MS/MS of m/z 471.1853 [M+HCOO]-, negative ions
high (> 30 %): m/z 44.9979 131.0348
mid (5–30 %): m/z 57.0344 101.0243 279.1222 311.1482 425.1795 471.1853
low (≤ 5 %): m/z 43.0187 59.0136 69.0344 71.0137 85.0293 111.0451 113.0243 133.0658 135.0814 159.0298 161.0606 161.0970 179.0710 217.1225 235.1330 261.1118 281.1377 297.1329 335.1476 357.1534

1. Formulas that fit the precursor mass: C13H30F4N6OS2 (+2.9 ppm), C21H30O9 (-4.4 ppm), C20H30F4O3S (+4.5 ppm); 75 CHNOPSFCl formulas within 5 ppm
2. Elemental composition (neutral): C21H30O9
3. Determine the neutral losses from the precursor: CH2O2 (formic acid from the adduct) to 425.1795
4. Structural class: Sesquiterpenoids
5. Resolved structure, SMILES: C12(C)CC(OC(=O)C(=C)C(O)CO)C(C(=C)C(=O)OC)C(O)C1C(C=O)CCC2O
6. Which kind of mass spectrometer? Orbitrap ID-X, MSn scans merged into one pseudo-MS2
7. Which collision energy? stepped or merged NCE 15/20/40/60
